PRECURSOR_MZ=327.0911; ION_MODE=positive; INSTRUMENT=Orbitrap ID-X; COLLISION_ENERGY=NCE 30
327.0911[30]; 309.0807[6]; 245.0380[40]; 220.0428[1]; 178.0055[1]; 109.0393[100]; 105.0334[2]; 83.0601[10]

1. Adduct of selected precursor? [M+H]+
2. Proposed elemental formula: C16H14N4O2S
3. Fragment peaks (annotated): 309.0807 C16H13N4OS+; 245.0380 C12H9N2O2S+; 109.0393 C5H5N2O+; 83.0601 C4H7N2+
4. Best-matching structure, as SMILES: CC(=O)c1sc(NC(=O)c2ccnn2C)nc1-c1ccccc1
